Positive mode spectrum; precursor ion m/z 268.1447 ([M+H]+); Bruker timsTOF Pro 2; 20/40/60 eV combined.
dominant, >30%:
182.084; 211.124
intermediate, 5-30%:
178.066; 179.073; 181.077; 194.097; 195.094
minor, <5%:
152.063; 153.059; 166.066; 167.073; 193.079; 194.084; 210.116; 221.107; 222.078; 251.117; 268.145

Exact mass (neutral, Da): 267.1372. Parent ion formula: C16H18N3O+. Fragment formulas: 211.124 C14H15N2+; 210.116 C14H14N2+; 194.097 C14H12N+; 182.084 C12H10N2+; 181.077 C12H9N2+; 179.073 C13H9N+; 178.066 C13H8N+; 166.066 C12H8N+. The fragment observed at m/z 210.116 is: C14H14N2+. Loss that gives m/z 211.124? C2H3NO. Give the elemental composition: C16H17N3O. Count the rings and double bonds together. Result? 10. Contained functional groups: amide; primary amine; benzene ring; indole. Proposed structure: c12ccccc1c1cc(NC(=O)CN)ccc1n2CC.
